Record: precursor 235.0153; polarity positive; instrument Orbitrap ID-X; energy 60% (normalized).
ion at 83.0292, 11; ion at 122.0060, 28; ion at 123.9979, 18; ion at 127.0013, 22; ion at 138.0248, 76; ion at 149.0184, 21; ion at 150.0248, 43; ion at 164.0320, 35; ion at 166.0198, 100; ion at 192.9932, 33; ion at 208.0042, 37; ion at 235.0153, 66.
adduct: [M+H]+
formula: C8H5F3N2OS
rdbe: 6
class: Benzothiazoles
smiles: Nc1nc2ccc(OC(F)(F)F)cc2s1
name: riluzole
